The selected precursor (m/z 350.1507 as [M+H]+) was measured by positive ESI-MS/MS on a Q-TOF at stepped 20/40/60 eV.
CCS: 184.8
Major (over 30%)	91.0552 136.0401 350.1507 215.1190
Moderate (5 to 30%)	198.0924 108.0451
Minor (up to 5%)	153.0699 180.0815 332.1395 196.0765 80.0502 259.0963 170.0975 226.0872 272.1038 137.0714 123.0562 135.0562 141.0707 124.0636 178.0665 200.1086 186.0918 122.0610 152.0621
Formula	C20H19N3O3
Smiles	Cc1ccc(C(=O)NCc2ccnc(OCc3ccccc3)c2)c(=O)[nH]1
Name	N-{[2-(benzyloxy)pyridin-4-yl]methyl}-6-methyl-2-oxo-1,2-dihydropyridine-3-carboxamide
